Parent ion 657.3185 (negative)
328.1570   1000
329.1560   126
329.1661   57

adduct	[2M-H]-
formula	C19H23NO4
rdbe	9
instrument	Bruker timsTOF Pro 2
collision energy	20 eV
ccs	249.4
